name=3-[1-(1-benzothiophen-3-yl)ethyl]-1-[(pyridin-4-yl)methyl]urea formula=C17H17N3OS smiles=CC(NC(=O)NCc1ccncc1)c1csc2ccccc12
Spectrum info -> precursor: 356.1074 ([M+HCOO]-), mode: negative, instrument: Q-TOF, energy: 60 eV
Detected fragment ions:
high (>30%): m/z 133.0113, 135.0279
mid (5-30%): m/z 176.0521, 78.0347
low (<5%): m/z 159.0292
